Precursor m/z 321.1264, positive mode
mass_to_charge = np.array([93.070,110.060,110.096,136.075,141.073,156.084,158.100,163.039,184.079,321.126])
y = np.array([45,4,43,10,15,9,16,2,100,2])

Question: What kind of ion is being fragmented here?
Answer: [M+H]+
Question: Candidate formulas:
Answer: C16H20N2O3S (-1.1 ppm), C10H19F3N2O6 (-1.2 ppm), C12H24F3O2PS (+1.4 ppm), C11H23F2O6P (-2.8 ppm), C24H16O (-3.1 ppm); 30 CHNOPSFCl formulas within 5 ppm
Question: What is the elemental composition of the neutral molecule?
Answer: C16H20N2O3S
Question: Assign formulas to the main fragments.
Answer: 184.079 C9H14NOS+, 158.100 C8H16NS+, 156.084 C8H14NS+, 141.073 C8H13S+, 136.075 C8H10NO+, 110.096 C7H12N+, 110.060 C6H8NO+, 93.070 C7H9+
Question: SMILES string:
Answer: CSC1CC2CCC(C1)N2C(=O)Nc1ccc2c(c1)OCO2
Question: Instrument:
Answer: Orbitrap ID-X
Question: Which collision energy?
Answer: 30% (normalized)
